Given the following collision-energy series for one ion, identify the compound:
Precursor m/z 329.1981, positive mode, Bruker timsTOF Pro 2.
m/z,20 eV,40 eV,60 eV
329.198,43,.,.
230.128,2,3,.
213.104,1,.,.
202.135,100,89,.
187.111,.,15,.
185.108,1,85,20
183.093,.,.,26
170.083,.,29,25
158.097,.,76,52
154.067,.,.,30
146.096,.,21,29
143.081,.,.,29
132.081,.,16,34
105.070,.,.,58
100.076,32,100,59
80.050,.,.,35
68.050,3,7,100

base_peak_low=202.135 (C12H16N3+); base_peak_high=68.050 (C4H6N+)
{"adduct": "[M+H]+", "fragments": "202.135 C12H16N3+; 185.108 C12H13N2+; 183.093 C12H11N2+; 170.083 C11H10N2+; 154.067 C11H8N+; 143.081 C6H11N2O2+; 105.070 C8H9+; 100.076 C5H10NO+", "formula": "C18H24N4O2", "smiles": "COC1CNC(C(=O)Nc2cnn(-c3cc(C)ccc3C)c2C)C1"}
